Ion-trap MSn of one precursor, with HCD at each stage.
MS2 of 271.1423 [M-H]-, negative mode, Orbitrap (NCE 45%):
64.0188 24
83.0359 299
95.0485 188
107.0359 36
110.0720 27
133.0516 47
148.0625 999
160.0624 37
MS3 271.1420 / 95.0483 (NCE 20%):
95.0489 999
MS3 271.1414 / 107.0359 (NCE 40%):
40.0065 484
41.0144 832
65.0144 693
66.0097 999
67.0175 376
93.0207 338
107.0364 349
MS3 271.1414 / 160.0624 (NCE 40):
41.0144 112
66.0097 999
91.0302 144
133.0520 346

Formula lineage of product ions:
C12H15N8-, minus C8H10N5 gives C4H5N3-
C12H15N8-, minus C5H9N3 gives C7H6N5-
formula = C12H16N8
smiles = Cc1cc(NCCc2nnc(C)n2C)n2ncnc2n1
